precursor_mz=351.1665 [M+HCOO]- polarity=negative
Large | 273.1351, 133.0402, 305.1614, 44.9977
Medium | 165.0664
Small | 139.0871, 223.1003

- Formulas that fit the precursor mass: C10H23ClN8O (-0.1 ppm), C15H30O2S2 (-1.4 ppm), C14H26O7 (+1.5 ppm), C13H24F2N4S (-2.2 ppm), C15H22N4O3 (-2.9 ppm); 8 CHNOPSFCl formulas within 5 ppm
- Neutral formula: C15H22N4O3
- Functional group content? methoxy, secondary amine, urea, carbamate, benzene ring
- What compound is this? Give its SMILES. CNC1(CNC(=O)Nc2cccc(NC(=O)OC)c2)CCC1
- Instrument: Orbitrap ID-X
- Collision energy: 15% (normalized)
